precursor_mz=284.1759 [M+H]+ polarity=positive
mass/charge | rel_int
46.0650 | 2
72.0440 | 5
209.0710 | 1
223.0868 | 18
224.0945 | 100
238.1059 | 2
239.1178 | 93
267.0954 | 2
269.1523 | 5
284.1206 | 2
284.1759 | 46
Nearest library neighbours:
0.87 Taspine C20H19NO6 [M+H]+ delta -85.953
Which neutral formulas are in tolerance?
C9H23ClFN7 (-0.4 ppm), C17H21N3O (+0.6 ppm), C14H22FN3O2 (-3.5 ppm); 5 CHNOPSFCl formulas within 5 ppm
Formula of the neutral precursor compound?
C17H21N3O
Fragment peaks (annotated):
239.1178 C15H15N2O+, 224.0945 C14H12N2O+, 223.0868 C14H11N2O+
Functional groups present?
aniline nitrogen, urea, benzene ring
Name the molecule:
Atglistatin
Annotated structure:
CN(C)C(=O)Nc1cccc(-c2ccc(N(C)C)cc2)c1
Instrument:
Orbitrap ID-X
CE:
stepped or merged NCE 20/30/60
